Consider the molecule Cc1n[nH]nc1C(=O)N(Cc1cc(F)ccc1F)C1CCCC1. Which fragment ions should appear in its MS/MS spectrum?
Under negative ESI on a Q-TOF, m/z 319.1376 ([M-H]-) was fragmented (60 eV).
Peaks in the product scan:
strong (>30%): 93.0142 [C6H2F-] 113.0205 [C6H3F2-] 140.0498 160.0561 [C10H7FN-] 163.0308
medium (5-30%): 65.9982 134.0410 [C8H5FN-] 201.0469
CCS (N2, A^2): 177.6
